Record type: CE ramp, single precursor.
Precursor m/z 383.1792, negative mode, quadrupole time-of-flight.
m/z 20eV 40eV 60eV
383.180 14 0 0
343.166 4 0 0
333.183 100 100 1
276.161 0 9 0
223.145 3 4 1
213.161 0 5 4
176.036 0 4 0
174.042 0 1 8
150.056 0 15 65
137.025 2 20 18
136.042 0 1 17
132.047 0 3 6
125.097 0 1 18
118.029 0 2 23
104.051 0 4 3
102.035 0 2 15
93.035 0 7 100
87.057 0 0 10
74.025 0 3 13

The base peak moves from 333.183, C18H25N2O4-, at the lowest energy to 93.035, C6H5O-, at the highest.
ADDUCT: [M-H]-
FRAGMENTS: 333.183 C18H25N2O4-, 150.056 C8H8NO2-, 125.097 C8H13O-, 118.029 C7H4NO-, 102.035 C7H4N-, 93.035 C6H5O-, 87.057 C3H7N2O-
FORMULA: C19H26F2N2O4
NAME: N-(2-cyclohexyl-2-hydroxypropyl)-2-{[2-(difluoromethoxy)phenyl]formamido}acetamide
SMILES: CC(O)(CNC(=O)CNC(=O)c1ccccc1OC(F)F)C1CCCCC1
